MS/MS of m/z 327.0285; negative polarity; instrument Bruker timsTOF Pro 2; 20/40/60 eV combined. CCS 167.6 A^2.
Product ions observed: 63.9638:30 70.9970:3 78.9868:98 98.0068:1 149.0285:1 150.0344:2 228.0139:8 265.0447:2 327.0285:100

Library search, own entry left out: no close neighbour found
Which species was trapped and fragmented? [M-H]-
What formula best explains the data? C13H13FN2O3S2
Looking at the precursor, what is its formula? C13H12FN2O3S2-
Structure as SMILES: c1cc(NC(=O)c2scnc2C)c(CS(C)(=O)=O)cc1F
